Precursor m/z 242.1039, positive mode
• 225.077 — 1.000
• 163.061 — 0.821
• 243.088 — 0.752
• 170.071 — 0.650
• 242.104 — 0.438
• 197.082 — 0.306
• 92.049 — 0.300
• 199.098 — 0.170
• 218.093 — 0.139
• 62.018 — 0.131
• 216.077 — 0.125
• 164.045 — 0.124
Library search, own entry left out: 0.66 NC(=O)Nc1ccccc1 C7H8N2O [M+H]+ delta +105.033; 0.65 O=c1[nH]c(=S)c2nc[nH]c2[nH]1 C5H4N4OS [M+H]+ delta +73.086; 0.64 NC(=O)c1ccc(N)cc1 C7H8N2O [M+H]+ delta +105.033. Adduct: [M+H]+. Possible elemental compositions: C12H11N5O (+1.1 ppm), C8H16FNO6 (+1.9 ppm), C12H19NS2 (+3.0 ppm), C9H12FN5O2 (-3.6 ppm); 5 CHNOPSFCl formulas within 5 ppm. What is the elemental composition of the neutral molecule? C12H11N5O. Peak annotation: 225.077 C12H9N4O+, 199.098 C11H11N4+, 197.082 C11H9N4+, 163.061 C7H7N4O+, 92.049 C6H6N+. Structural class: Organoheterocyclic compounds / Pyrrolopyrimidines. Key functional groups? pyridine, pyrimidine. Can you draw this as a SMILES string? Nc1nc(=O)c2[nH]cc(Cc3cccnc3)c2[nH]1. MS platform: Orbitrap ID-X. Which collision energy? NCE 45%.
